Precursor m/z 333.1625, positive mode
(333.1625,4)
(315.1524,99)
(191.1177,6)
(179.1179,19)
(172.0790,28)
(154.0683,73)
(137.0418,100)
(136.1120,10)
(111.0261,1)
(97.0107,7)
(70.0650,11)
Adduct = [M+H]+
Neutral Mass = 332.1558
Candidate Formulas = C18H24N2O2S (-1.9 ppm), C13H24F4N2OS (+2.0 ppm), C9H26FN6O2PS (-2.2 ppm); 27 CHNOPSFCl formulas within 5 ppm
Formula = C18H24N2O2S
Fragments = 315.1524 C18H23N2OS+, 154.0683 C8H12NS+, 137.0418 C8H9S+
Smiles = CC(O)(CNC(=O)NCCCc1ccccc1)Cc1ccsc1
Instrument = Orbitrap ID-X
Collision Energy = NCE 20
